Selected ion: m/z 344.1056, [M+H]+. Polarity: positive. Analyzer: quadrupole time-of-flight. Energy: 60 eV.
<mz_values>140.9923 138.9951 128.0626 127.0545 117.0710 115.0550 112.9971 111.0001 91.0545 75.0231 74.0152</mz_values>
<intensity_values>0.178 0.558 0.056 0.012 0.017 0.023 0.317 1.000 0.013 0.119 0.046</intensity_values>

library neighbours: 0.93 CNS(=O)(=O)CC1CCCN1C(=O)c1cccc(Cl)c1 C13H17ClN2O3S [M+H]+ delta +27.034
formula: C19H18ClNO3
fragments: 138.9951 C7H4ClO+; 111.0001 C6H4Cl+; 75.0231 C6H3+
smiles: O=C(O)c1ccccc1C1CCN(C(=O)c2ccc(Cl)cc2)CC1
